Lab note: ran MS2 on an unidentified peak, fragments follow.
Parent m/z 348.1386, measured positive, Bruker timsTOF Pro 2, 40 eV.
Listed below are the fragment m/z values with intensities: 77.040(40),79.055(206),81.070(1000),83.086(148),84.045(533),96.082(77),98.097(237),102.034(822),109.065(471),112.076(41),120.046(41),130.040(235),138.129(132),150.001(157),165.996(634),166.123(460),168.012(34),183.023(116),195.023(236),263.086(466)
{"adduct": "[M+H]+", "formula": "C17H21N3O3S", "smiles": "C=CCNC(=O)C1(NS(=O)(=O)c2ccc(C#N)cc2)CCCCC1"}
